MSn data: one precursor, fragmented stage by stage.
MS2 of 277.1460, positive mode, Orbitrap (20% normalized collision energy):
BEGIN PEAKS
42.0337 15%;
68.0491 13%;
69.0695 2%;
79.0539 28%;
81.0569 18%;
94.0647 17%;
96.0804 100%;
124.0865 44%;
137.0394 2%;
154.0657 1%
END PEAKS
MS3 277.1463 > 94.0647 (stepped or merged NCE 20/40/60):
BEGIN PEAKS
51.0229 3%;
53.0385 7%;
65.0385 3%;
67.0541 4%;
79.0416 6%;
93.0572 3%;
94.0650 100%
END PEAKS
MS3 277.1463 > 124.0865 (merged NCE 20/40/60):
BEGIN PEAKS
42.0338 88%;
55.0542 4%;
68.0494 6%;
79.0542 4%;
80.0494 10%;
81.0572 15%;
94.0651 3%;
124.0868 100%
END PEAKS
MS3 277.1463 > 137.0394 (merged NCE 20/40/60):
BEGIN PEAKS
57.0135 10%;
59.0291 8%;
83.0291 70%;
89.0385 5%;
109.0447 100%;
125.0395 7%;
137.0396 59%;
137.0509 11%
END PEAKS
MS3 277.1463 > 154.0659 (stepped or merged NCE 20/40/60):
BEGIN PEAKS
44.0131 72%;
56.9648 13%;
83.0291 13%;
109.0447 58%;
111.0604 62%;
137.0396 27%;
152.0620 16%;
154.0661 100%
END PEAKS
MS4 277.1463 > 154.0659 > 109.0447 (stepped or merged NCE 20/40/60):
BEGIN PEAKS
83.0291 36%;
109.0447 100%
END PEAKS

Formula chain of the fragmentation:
C14H18FN4O+ -(C8H8FNO)-> C6H10N3+
C14H18FN4O+ -(C6H12N4)-> C8H6FO+
C14H18FN4O+ -(C6H9N3)-> C8H9FNO+ -(CH3NO)-> C7H6F+
ADDUCT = [M+H]+
FORMULA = C14H17FN4O
SMILES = Cc1ccc(F)cc1C(=O)NC(C)(C)c1cn(C)nn1
